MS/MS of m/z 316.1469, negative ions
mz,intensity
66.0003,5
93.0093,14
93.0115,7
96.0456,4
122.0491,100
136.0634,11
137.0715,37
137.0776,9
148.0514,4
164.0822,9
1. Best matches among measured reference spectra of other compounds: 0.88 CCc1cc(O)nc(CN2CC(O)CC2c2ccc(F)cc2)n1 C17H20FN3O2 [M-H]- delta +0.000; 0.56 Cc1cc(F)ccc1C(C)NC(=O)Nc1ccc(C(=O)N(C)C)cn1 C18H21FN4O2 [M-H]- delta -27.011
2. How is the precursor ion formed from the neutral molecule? [M-H]-
3. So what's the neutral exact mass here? 317.1540
4. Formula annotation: C17H20FN3O2
5. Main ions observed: 164.0822 C8H10N3O-, 137.0715 C7H9N2O-, 136.0634 C7H8N2O-, 122.0491 C6H6N2O-, 93.0093 C4HN2O-
6. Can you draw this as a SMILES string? CCc1cc(O)nc(CN2CC(O)CC2c2cccc(F)c2)n1
7. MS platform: Bruker timsTOF Pro 2
8. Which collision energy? 60 eV
9. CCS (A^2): 178.9
